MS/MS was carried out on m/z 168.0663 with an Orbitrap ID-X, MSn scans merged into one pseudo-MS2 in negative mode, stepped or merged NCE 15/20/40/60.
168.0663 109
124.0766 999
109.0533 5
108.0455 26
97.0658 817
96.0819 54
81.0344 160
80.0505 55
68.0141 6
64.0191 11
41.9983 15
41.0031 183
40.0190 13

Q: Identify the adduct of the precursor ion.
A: [M-H]-
Q: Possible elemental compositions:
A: C6H13F2NS (-0.6 ppm), C8H11NO3 (-1.9 ppm)
Q: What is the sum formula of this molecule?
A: C8H11NO3
Q: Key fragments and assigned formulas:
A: 124.0766 C7H10NO-; 96.0819 C6H10N-; 80.0505 C5H6N-
Q: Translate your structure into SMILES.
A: CC(C)(C)c1ocnc1C(=O)O
